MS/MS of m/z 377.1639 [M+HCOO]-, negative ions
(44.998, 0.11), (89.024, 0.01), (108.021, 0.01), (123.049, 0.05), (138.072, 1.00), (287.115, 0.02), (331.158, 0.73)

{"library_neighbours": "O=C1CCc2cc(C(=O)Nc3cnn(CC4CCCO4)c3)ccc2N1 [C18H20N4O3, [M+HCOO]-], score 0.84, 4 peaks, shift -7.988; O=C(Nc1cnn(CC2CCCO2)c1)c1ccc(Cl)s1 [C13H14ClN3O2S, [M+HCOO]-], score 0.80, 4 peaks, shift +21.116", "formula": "C17H21FN4O2", "fragments": "331.158 C17H20FN4O2-, 138.072 C8H9FN-, 123.049 C7H6FN-", "groups": "urea, benzene ring, pyrazole, aryl fluoride", "smiles": "CCc1ccc(NC(=O)Nc2cnn(CC3CCCO3)c2)cc1F", "instrument": "Orbitrap ID-X", "collision_energy": "merged NCE 15/20/60"}
